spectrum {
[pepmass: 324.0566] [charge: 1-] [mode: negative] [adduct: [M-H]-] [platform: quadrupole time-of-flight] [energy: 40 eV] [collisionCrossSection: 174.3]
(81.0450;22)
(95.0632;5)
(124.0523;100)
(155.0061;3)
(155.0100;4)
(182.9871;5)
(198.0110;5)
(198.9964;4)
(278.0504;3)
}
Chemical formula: C14H13ClFN3O3. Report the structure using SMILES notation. Cn1nccc1C(=O)NC(CC(=O)O)c1ccc(Cl)c(F)c1.
